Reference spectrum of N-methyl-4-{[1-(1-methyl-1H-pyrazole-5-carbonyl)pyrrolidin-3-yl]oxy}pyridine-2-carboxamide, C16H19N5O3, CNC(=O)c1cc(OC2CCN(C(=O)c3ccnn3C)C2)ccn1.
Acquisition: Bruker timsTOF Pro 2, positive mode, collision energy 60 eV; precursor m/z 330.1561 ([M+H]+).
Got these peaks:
INTENSE (30-100%): [94.0289 [C5H4NO+] 109.0398 [C5H5N2O+]]
MODERATE (5-30%): [108.0449 [C6H6NO+] 135.0559 [C7H7N2O+]]
FAINT (0-5%): [122.0241 [C6H4NO2+]]
